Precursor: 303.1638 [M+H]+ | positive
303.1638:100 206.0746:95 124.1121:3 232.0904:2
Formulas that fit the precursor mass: C16H22N4S (0.0 ppm), C11H25F2N2O3P (-1.9 ppm), C13H20F2N4O2 (+3.6 ppm), C13H23FN4OS (-3.8 ppm), C15H26O4S (+4.4 ppm); 10 CHNOPSFCl formulas within 5 ppm. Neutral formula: C16H22N4S. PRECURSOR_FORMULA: C16H23N4S+. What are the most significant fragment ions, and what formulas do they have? 206.0746 C10H12N3S+. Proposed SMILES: CCc1cc2c(N3CCN(C4CCC4)CC3)ncnc2s1. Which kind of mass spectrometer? Orbitrap ID-X. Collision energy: NCE 20%.
